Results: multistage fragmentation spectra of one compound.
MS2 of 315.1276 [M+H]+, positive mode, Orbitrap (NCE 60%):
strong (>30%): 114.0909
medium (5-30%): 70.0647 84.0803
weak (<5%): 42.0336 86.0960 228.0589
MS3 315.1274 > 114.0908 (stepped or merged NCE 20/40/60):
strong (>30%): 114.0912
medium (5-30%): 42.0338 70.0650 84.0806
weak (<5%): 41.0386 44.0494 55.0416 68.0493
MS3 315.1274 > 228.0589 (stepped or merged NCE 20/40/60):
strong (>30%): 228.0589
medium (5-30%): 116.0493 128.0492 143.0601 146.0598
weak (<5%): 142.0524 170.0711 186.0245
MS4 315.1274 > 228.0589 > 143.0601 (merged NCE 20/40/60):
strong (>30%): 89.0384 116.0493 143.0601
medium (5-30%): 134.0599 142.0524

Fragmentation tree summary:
C16H19N4OS+ -(C10H7N3S)-> C6H12NO+
C16H19N4OS+ -(C4H9NO)-> C12H10N3S+
Which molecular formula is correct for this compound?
C16H18N4OS
Annotated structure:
c12ccccc1n1c(SCCN3CCOCC3)nnc1cc2
